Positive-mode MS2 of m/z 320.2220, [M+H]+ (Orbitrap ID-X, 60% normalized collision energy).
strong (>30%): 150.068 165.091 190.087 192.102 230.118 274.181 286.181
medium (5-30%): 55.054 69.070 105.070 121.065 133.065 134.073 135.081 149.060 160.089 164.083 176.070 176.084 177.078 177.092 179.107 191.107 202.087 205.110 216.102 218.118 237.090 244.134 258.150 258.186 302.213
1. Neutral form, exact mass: 319.2147
2. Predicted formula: C19H29NO3
3. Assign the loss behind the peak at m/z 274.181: C2H6O
4. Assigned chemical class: Organoheterocyclic compounds > Tetrahydroisoquinolines
5. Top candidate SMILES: COc1cc2c(cc1OC)C1CC(O)C(CC(C)C)CN1CC2
